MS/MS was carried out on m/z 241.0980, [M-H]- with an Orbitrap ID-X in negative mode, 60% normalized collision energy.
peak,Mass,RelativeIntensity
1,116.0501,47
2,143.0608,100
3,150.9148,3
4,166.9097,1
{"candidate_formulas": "C14H14N2O2 (-1.0 ppm), C6H16ClFN6O (-2.2 ppm), C9H15ClN6 (+2.5 ppm), C9H17F3N2S (-4.9 ppm); 8 CHNOPSFCl formulas within 5 ppm", "formula": "C14H14N2O2", "precursor_ion": "C14H13N2O2-", "smiles": "O=C(O)C1CCC1n1cc(-c2ccccc2)cn1"}
